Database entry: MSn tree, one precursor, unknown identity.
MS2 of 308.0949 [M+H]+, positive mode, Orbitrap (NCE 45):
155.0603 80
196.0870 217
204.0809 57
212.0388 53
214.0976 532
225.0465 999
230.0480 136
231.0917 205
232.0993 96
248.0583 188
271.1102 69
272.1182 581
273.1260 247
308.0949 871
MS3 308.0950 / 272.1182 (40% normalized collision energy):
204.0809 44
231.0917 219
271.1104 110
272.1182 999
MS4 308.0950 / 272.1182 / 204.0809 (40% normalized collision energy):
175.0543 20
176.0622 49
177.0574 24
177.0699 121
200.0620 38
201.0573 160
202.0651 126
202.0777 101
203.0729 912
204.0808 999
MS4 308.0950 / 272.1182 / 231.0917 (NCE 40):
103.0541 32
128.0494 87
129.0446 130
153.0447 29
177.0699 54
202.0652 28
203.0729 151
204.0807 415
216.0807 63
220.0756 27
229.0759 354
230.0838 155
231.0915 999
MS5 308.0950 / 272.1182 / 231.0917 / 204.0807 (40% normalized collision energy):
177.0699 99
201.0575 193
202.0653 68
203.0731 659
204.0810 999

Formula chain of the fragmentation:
C18H15ClN3+, minus ClH gives C18H14N3+, minus C2H3N gives C16H11N2+, minus CHN gives C15H10N+
- Molecular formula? C18H14ClN3
- Can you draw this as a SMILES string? c1ccc2c(c1)-n1c(C)nnc1CC=C2c1ccc(Cl)cc1
